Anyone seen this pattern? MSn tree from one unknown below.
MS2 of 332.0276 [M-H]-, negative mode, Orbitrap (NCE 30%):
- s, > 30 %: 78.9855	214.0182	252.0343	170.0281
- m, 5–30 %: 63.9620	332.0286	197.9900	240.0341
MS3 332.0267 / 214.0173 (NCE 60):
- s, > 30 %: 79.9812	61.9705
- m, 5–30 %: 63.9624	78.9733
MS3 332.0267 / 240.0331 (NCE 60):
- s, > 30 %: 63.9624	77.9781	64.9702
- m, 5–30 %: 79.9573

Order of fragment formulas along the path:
C12H14NO6S2-, minus C4H6O2S gives C8H8NO4S-
C12H14NO6S2-, minus C2H4O2S gives C10H10NO4S-
{"formula": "C12H15NO6S2", "smiles": "O=C(O)c1ccc(CS(=O)(=O)NC2CCS(=O)(=O)C2)cc1"}
